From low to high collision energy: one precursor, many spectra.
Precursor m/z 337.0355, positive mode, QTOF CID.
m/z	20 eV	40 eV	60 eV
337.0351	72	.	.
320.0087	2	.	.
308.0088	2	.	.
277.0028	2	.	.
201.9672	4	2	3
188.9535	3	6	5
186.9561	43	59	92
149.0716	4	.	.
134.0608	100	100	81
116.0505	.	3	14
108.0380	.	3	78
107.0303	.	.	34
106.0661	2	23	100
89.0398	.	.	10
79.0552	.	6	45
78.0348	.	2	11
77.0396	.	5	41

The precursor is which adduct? [M+H]+
Major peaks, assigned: 186.9561 C7H5BrF+, 134.0608 C8H8NO+, 108.0380 C7H5F+, 107.0303 C7H4F+
Which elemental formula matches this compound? C15H14BrFN2O
What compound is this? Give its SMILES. NC(=O)c1cccc(CNCc2c(F)cccc2Br)c1
What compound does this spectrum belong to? 3-({[(2-bromo-6-fluorophenyl)methyl]amino}methyl)benzamide
